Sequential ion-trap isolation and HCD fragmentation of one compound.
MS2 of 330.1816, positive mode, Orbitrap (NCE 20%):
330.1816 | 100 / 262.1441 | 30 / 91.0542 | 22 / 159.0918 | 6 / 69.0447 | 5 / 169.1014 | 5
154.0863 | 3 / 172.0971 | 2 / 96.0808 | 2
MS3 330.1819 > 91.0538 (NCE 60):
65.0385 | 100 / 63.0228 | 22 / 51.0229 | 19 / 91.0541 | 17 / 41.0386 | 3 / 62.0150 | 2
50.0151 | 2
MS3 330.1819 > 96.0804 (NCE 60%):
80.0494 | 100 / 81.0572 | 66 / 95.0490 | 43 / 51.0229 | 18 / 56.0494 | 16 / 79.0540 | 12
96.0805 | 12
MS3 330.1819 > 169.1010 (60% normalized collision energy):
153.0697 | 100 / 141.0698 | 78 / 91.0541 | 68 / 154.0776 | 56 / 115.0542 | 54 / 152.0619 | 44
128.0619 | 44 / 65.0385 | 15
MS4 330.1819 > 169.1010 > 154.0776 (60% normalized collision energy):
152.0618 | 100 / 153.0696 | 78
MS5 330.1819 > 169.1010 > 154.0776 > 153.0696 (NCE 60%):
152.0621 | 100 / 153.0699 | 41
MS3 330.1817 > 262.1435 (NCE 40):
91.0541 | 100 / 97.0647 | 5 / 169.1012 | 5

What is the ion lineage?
C18H24N3O3+ -(C11H17N3O3)-> C7H7+
C18H24N3O3+ -(C12H14N2O3)-> C6H10N+
C18H24N3O3+ -(C3H4N2)-> C15H20NO3+
ADDUCT: [M+H]+
FORMULA: C18H23N3O3
SMILES: O=C(COCc1ccccc1)NC1CC(Cn2ccnc2)CC1O
